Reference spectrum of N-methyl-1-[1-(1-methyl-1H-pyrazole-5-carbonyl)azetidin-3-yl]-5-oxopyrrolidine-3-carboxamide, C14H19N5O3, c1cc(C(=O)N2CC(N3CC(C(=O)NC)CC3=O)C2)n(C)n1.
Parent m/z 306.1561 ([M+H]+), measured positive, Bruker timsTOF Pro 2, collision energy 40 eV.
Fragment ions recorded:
95.061 16
109.040 100
126.055 46
138.066 51
140.071 18
164.082 15
165.067 45
224.103 48
CCS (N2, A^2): 173.4
